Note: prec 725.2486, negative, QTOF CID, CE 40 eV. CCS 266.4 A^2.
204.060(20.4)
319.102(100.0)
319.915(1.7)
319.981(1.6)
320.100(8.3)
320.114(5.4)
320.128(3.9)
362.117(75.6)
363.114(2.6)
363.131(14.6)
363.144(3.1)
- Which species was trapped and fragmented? [2M-H]-
- Suggest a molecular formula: C18H17N7S
- Can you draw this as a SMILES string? CCc1ccc(-c2nc(SCc3nnnn3-c3ccccc3)n[nH]2)cc1
